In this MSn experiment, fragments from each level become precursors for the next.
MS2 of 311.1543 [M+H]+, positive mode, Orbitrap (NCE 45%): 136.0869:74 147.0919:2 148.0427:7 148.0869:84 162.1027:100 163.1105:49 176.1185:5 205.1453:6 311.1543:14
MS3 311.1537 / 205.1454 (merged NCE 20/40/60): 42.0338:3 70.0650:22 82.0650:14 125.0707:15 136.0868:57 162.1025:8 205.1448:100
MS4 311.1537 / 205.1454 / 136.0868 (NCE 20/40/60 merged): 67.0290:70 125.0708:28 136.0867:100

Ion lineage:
C14H23N4O2S+, minus C3H6O2S gives C11H17N4+, minus C4H7N gives C7H10N3+
Which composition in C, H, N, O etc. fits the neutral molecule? C14H22N4O2S
What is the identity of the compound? N-{[1-(4,6-dimethylpyrimidin-2-yl)azetidin-3-yl]methyl}-N-methylcyclopropanesulfonamide
Structure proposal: Cc1cc(C)nc(N2CC(CN(C)S(=O)(=O)C3CC3)C2)n1
